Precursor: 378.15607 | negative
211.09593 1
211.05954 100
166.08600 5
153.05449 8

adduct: [M-H]-
formula: C19H25NO7
smiles: COc1cc(C(=O)OC2(C(=O)O)CC3CCC(C2)N3C)cc(OC)c1OC
instrument: Orbitrap ID-X
collision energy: NCE 20
